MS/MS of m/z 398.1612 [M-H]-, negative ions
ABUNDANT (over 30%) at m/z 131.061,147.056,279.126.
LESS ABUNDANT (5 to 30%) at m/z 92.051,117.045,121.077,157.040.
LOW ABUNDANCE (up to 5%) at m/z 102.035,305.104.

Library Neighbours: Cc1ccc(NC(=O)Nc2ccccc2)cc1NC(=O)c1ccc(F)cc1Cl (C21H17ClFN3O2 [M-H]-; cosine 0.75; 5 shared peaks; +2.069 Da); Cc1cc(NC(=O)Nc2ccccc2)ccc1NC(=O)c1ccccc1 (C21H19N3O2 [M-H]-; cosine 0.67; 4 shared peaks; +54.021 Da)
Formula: C23H21N5O2
Fragments: 279.126 C16H15N4O-; 157.040 C9H5N2O-; 147.056 C8H7N2O-; 131.061 C8H7N2-; 121.077 C7H9N2-; 117.045 C7H5N2-; 92.051 C6H6N-
Smiles: Cc1ccc(NC(=O)Nc2ccccc2)cc1NC(=O)Cn1cc2ccccc2n1
Instrument: Bruker timsTOF Pro 2
Collision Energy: 40 eV
Ccs: 201.8
